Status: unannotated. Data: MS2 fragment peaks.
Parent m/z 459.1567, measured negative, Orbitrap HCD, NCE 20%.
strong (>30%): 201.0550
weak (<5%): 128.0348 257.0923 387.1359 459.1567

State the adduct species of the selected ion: [M-H]-
What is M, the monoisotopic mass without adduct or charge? 460.1634
Assign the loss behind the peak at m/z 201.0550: C14H14N2O3
Empirical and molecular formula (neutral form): C26H24N2O6
What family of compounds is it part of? Organic acids and derivatives > Carboxylic acids and derivatives
What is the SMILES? c12c(c3ccc(OC(C)C(=O)NC(Cc4c[nH]c5ccccc45)C(=O)O)cc3oc1=O)CCC2
Name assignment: EiM07-17155
